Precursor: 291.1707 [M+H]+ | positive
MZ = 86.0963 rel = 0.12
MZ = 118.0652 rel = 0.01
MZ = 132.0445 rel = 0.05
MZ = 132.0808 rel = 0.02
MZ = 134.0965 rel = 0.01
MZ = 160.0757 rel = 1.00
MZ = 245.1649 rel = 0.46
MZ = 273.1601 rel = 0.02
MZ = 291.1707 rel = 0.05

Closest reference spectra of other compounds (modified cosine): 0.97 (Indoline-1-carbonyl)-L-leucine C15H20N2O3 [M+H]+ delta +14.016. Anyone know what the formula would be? C16H22N2O3. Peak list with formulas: 245.1649 C15H21N2O+, 160.0757 C10H10NO+, 132.0445 C8H6NO+, 86.0963 C5H12N+. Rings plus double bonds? 7. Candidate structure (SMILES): CCC(C)C(NC(=O)N1CCCc2ccccc21)C(=O)O. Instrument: Orbitrap ID-X. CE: NCE 20.
